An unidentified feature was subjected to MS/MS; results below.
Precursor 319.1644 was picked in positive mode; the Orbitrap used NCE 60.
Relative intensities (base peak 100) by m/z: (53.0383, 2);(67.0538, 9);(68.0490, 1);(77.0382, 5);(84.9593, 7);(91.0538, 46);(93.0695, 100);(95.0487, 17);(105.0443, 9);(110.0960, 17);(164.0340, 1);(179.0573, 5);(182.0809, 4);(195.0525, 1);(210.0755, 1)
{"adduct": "[M+H]+", "precursor_ion": "C17H23N2O4+", "diagnostic_ions": "77.0382 = phenyl", "formula": "C17H22N2O4", "rdbe": "8", "groups": "methoxy; urea; benzene ring; pyrrolidine", "smiles": "COc1cc(NC(=O)N2C3C=CCC2CC3)cc(OC)c1OC"}
